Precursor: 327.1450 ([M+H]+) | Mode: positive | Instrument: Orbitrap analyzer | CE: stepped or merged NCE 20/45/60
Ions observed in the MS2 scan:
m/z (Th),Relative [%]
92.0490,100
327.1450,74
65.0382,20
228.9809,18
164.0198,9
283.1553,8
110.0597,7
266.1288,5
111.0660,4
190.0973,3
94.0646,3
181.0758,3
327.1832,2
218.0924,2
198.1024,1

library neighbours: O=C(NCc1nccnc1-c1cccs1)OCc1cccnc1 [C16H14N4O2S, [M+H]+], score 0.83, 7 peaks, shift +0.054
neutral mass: 326.1379
formula: C17H18N4O3
groups: lactam; carbamate; pyridine
smiles: O=C(NCc1ccnc(N2CCCC2=O)c1)OCc1cccnc1
